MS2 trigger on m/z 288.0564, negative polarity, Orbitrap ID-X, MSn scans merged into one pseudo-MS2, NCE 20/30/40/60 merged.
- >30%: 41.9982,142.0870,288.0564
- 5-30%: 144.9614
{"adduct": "[M-H]-", "candidate_formulas": "C13H17Cl2NO2 (+0.1 ppm), C12H8F5N3 (-0.6 ppm), C8H16FNO7S (+1.8 ppm), C9H12FN5O3S (-2.8 ppm), C9H18ClFNO4P (-3.2 ppm); 22 CHNOPSFCl formulas within 5 ppm", "formula": "C13H17Cl2NO2", "fragments": "144.9614 C6H3Cl2-, 142.0870 C7H12NO2-, 41.9982 CNO-", "smiles": "CC(C)CC(CO)NC(=O)c1cc(Cl)cc(Cl)c1"}
